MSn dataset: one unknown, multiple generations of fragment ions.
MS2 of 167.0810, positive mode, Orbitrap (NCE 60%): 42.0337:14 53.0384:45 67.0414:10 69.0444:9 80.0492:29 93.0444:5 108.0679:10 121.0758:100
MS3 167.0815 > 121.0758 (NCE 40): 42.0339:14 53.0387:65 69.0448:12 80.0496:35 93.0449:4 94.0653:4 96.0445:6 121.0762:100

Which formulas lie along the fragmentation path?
C8H11N2O2+ -(CH2O2)-> C7H9N2+
Adduct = [M+H]+
Formula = C8H10N2O2
Smiles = Cc1nccc(CCC(=O)O)n1
